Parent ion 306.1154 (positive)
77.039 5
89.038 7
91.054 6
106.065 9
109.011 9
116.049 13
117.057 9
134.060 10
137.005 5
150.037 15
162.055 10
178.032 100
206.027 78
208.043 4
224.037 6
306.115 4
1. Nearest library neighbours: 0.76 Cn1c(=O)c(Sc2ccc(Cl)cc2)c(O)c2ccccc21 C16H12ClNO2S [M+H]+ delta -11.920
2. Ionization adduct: [M+H]+
3. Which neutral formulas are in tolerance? C14H21F2NS2 (-0.7 ppm), C16H19NO3S (-1.4 ppm), C8H21ClFN5O2S (-2.4 ppm), C10H22Cl2FN3O2 (+2.7 ppm); 20 CHNOPSFCl formulas within 5 ppm
4. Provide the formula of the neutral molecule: C16H19NO3S
5. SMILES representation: Cn1c(=O)c([S+]([O-])C2CCCCC2)c(O)c2ccccc21
6. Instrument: Orbitrap ID-X, MSn scans merged into one pseudo-MS2
7. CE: merged NCE 20/30/40/60
